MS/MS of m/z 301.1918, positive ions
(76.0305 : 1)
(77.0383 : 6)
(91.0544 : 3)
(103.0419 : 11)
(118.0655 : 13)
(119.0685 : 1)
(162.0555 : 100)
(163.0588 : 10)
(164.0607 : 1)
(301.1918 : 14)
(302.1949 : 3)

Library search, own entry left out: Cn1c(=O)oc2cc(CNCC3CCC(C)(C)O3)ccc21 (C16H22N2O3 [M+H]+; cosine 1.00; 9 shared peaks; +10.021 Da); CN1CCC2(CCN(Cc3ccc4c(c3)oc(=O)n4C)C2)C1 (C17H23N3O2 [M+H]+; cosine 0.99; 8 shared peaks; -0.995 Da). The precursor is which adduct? [M+H]+. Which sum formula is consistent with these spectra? C18H24N2O2. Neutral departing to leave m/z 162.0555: C9H17N. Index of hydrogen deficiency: 8. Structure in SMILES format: Cn1c(=O)oc2cc(CN3CCC4(CCCC4)CC3)ccc21. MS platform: Bruker timsTOF Pro 2. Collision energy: 20/40/60 eV combined. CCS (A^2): 179.8.
